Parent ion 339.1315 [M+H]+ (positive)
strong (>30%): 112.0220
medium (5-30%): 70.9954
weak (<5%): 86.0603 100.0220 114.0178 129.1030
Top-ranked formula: C15H22N4OS2
Structure, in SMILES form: Cc1ncc(CN2CCN(Cc3cnc(C)s3)CC(O)C2)s1
What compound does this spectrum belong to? 1,4-bis[(2-methyl-1,3-thiazol-5-yl)methyl]-1,4-diazepan-6-ol
MS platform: Bruker timsTOF Pro 2
CE: 40 eV
Collision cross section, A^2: 176.1
